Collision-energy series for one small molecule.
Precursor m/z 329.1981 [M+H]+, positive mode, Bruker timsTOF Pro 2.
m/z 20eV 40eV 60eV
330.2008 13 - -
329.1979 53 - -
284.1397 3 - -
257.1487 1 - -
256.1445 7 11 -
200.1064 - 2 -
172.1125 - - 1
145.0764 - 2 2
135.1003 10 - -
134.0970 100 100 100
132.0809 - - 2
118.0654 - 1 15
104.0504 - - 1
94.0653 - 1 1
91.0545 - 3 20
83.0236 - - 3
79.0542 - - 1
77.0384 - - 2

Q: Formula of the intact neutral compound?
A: C18H24N4O2
Q: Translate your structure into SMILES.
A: Cc1noc(C2CCCN(C(=O)C(c3ccccc3)N(C)C)C2)n1
